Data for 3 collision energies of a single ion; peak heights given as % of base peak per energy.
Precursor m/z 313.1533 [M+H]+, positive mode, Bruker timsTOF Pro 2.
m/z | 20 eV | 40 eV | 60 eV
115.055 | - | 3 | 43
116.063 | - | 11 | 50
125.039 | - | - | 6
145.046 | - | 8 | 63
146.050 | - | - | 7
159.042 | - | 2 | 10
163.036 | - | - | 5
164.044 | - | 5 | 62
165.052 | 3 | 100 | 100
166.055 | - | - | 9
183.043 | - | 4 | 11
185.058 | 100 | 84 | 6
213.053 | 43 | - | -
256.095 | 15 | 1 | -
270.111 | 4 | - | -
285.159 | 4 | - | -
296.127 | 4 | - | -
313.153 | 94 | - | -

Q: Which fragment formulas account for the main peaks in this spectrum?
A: 256.095 C13H13F3NO+; 213.053 C11H8F3O+; 185.058 C10H8F3+; 183.043 C10H6F3+; 159.042 C8H6F3+
Q: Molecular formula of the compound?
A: C16H19F3N2O
Q: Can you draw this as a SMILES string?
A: CC1CN(C(=O)C2(c3cccc(C(F)(F)F)c3)CC2)CCN1
